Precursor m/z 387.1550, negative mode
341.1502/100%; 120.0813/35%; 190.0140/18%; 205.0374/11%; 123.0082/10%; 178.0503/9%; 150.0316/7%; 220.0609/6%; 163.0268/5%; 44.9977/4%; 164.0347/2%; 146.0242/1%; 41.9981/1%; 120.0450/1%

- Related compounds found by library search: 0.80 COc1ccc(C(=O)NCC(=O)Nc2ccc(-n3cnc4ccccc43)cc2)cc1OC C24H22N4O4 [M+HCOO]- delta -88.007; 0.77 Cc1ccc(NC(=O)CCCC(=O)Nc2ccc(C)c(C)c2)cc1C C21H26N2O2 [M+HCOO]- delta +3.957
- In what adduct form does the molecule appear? [M+HCOO]-
- Which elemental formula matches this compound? C19H22N2O4
- Losses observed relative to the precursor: CH2O2 (formic acid from the adduct) to 341.1502
- Please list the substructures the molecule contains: amide, methoxy, benzene ring
- Give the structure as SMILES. COc1ccc(C(=O)NCC(=O)Nc2cc(C)cc(C)c2)cc1OC
- Instrument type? Orbitrap ID-X
- CE: NCE 15/20/60 merged
